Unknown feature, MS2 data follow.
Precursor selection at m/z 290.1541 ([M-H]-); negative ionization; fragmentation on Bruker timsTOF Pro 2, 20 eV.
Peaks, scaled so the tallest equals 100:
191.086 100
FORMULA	C12H25N3O3S
SMILES	CCC(C)NC(=O)N1CCCCC1CNS(C)(=O)=O
